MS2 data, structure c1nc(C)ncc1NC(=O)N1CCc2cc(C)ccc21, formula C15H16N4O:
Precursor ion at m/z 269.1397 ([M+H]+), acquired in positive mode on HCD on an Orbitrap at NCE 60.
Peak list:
30-100%	136.0502
5-30%	81.0444 108.0553 109.0392 119.0726 134.0961
0-5%	66.0335 132.0804
